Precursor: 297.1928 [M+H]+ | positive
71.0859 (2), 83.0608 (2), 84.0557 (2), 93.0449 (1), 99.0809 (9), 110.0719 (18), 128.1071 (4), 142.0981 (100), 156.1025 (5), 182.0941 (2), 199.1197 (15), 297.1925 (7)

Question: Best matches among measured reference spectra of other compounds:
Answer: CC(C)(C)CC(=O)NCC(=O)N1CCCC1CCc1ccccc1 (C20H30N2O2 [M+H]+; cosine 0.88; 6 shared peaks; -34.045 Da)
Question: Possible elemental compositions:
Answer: C14H24N4O3 (+2.3 ppm), C12H29N2O4P (-3.3 ppm), C14H27ClF2N2 (+8.2 ppm), C9H22F2N8O (-9.9 ppm); 13 CHNOPSFCl formulas within 10 ppm
Question: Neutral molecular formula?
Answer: C14H24N4O3
Question: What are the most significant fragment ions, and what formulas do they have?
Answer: 199.1197 C8H15N4O2+; 156.1025 C8H14NO2+; 142.0981 C6H12N3O+; 110.0719 C5H8N3+; 99.0809 C6H11O+
Question: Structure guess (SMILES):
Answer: COCCn1ccc(NC(=O)CNC(=O)CC(C)(C)C)n1
Question: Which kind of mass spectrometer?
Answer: Bruker timsTOF Pro 2
Question: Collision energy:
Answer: stepped 20/40/60 eV
Question: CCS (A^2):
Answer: 174.0
